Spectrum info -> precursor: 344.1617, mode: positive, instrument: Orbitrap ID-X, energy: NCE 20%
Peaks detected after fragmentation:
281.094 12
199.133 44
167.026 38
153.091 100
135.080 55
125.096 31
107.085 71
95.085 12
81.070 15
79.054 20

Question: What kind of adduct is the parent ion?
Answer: [M+NH4]+
Question: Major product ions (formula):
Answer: 199.133 C11H19O3+; 167.026 C9H8ClO+; 153.091 C9H13O2+; 135.080 C9H11O+; 125.096 C8H13O+; 107.085 C8H11+; 81.070 C6H9+; 79.054 C6H7+
Question: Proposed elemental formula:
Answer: C17H23ClO4
Question: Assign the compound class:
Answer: Phenol ethers
Question: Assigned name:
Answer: Etomoxir
Question: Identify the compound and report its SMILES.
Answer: C(CCCCOc1ccc(Cl)cc1)CC1(C(=O)OCC)CO1
